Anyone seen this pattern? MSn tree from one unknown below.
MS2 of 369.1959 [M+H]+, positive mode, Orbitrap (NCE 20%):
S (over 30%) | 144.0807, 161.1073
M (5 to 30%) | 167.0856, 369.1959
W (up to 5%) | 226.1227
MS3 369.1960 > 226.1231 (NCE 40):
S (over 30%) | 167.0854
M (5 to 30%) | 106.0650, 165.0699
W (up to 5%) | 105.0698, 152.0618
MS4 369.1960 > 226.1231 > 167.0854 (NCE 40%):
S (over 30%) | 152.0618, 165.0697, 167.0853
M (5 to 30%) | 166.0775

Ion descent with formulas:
C25H25N2O+ -(C10H9N)-> C15H16NO+ -(C2H5NO)-> C13H11+
formula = C25H24N2O
class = Benzene and substituted derivatives / Diphenylmethanes
smiles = O=C(CC(c1ccccc1)c1ccccc1)NCCc1c[nH]c2ccccc12
